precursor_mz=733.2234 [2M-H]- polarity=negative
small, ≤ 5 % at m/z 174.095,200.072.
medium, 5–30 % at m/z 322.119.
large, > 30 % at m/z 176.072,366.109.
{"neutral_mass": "367.1168", "formula": "C19H17N3O5", "fragments": "366.109 C19H16N3O5-, 322.119 C18H16N3O3-, 176.072 C10H10NO2-", "smiles": "O=C(O)C1Cc2ccccc2CN1C(=O)CCc1nc(-c2ccco2)no1", "instrument": "Bruker timsTOF Pro 2", "collision_energy": "40 eV", "ccs": "257.1"}
